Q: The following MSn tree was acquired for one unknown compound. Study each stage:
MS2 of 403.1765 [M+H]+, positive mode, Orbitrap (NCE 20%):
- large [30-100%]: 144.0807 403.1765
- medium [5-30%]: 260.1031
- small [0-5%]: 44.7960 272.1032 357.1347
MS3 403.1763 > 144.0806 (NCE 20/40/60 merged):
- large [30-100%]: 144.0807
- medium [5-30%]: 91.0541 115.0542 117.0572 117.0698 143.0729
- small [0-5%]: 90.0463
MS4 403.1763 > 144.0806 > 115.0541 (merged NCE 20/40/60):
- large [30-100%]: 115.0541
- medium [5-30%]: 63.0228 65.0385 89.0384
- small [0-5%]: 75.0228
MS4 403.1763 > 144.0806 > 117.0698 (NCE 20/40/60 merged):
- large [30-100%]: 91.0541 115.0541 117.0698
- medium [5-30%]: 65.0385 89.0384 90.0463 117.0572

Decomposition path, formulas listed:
C23H23N4O3+ -(C13H13N3O3)-> C10H10N+ -(CH3N)-> C9H7+
C23H23N4O3+ -(C13H13N3O3)-> C10H10N+ -(CHN)-> C9H9+
formula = C23H22N4O3
smiles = CCOC(=O)c1nn(-c2ccccc2)c(=O)cc1NCCc1c[nH]c2ccccc12
